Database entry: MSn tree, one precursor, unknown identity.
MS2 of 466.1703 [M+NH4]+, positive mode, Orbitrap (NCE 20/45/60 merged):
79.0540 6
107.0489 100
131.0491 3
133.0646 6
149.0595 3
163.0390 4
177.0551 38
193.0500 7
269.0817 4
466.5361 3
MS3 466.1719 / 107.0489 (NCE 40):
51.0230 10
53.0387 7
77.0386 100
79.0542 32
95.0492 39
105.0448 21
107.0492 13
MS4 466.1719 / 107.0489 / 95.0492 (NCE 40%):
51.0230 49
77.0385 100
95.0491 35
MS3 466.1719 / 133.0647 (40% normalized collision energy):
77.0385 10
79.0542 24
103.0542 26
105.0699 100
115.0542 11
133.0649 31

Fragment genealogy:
C22H28NO10+, minus C15H21NO9 gives C7H7O+, minus C gives C6H7O+
C22H28NO10+, minus C13H19NO9 gives C9H9O+
- What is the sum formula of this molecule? C22H24O10
- From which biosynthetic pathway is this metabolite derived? Shikimates and Phenylpropanoids > Phenylpropanoids (C6-C3) > Cinnamic acids and derivatives
- Identify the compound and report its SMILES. O=C(C=Cc1ccc(O)c(O)c1)OCc1ccccc1OC1OC(CO)C(O)C(O)C1O
- Record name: populoside
